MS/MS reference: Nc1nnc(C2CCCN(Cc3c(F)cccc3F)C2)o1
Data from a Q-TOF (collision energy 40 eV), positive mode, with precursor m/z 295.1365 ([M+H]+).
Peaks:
112.0512 21 C4H6N3O+
124.0877 152
127.0360 999 C7H5F2+
170.0782 86 C9H10F2N+
